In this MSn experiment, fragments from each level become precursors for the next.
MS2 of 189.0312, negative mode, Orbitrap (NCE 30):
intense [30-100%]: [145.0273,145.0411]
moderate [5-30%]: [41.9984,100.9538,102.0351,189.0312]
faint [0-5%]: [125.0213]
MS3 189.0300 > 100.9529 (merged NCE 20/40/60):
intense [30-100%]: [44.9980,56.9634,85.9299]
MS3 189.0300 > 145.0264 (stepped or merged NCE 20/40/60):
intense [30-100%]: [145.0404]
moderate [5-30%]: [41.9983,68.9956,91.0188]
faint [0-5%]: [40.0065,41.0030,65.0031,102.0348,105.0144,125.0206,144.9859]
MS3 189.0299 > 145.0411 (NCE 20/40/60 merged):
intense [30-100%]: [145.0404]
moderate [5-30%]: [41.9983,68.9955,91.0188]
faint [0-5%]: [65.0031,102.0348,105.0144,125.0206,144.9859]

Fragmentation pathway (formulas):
C9H5N2O3- -(CO2)-> C8H5N2O-
- Adduct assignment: [M-H]-
- What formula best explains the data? C9H6N2O3
- Tentative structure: c1cc(-c2ncno2)ccc1C(=O)O
- Common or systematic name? 4-(1,2,4-oxadiazol-5-yl)benzoic acid
